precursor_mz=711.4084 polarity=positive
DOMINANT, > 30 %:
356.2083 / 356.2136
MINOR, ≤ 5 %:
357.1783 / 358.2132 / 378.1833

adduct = [2M+H]+
formula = C19H25N5O2
precursor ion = C38H51N10O4+
instrument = Bruker timsTOF Pro 2
collision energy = 20 eV
ccs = 267.7
